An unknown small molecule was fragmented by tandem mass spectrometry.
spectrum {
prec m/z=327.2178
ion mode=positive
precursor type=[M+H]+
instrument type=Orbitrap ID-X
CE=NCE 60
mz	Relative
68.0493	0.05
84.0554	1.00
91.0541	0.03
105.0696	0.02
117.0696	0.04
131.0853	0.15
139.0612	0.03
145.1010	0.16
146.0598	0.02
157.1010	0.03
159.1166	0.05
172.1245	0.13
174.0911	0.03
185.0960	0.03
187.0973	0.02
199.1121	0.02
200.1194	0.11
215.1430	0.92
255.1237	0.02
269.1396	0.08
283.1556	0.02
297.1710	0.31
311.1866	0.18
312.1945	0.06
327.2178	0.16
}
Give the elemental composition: C19H26N4O. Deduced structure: Cn1nncc1CNC(=O)c1ccc2c(c1)C(C)(C)CCC2(C)C.
